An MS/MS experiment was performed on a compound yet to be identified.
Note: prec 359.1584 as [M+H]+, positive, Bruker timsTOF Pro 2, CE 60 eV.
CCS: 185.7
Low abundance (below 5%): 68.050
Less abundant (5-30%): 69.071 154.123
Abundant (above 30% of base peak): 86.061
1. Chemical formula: C17H21F3N2O3
2. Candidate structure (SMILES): O=C(Nc1cccc(OC(F)(F)F)c1)C1COCCN1CC1CCC1
3. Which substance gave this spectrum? 4-(cyclobutylmethyl)-N-[3-(trifluoromethoxy)phenyl]morpholine-3-carboxamide
